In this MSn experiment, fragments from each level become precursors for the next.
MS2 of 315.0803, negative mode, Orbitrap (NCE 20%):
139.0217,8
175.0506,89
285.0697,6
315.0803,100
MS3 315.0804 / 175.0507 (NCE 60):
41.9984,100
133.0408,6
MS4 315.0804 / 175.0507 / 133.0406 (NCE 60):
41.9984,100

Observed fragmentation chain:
C16H15N2O3S-, minus C7H8OS gives C9H7N2O2-, minus C2H2O gives C7H5N2O-
1. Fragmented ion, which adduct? [M-H]-
2. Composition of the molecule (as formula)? C16H16N2O3S
3. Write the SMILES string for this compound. CC(=O)Nc1cccc(NC(=O)c2cc3c(s2)CCOC3)c1
